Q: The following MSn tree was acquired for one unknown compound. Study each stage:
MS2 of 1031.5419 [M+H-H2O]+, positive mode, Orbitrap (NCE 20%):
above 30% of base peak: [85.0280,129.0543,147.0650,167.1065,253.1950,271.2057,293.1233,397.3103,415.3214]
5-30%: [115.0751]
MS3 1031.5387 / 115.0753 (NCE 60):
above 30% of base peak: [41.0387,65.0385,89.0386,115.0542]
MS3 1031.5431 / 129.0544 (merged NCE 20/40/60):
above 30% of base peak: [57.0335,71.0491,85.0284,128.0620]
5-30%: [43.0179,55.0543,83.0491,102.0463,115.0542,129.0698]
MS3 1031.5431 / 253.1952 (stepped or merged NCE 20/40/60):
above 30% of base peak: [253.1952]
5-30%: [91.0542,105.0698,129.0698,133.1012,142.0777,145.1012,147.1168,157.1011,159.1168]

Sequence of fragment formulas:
C51H83O21+, minus C45H74O18 gives C6H9O3+
FORMULA: C51H84O22
CLASS: Steroids and steroid derivatives / Steroidal glycosides
SMILES: CC(CCC1(O)OC2CC3C4CC=C5CC(OC6OC(CO)C(OC7OC(C)C(O)C(O)C7O)C(O)C6OC6OC(C)C(O)C(O)C6O)CCC5(C)C4CCC3(C)C2C1C)COC1OC(CO)C(O)C(O)C1O
